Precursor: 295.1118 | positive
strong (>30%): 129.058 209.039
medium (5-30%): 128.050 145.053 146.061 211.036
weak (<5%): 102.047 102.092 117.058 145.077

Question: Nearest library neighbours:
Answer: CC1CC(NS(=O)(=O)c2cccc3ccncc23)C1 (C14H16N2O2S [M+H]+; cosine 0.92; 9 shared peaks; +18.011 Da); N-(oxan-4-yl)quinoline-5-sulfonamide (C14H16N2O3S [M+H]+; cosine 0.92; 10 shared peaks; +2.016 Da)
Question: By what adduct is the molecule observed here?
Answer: [M+H]+
Question: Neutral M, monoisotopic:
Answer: 294.1038
Question: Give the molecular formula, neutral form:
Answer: C14H18N2O3S
Question: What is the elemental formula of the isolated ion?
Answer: C14H19N2O3S+
Question: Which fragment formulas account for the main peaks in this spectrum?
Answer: 209.039 C9H9N2O2S+, 129.058 C9H7N+, 128.050 C9H6N+
Question: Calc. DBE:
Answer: 7
Question: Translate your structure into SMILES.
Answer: CCC(CCO)NS(=O)(=O)c1cccc2ncccc12
Question: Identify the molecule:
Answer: N-(1-hydroxypentan-3-yl)quinoline-5-sulfonamide
Question: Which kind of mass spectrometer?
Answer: Bruker timsTOF Pro 2
Question: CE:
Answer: 40 eV
Question: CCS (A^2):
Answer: 167.4
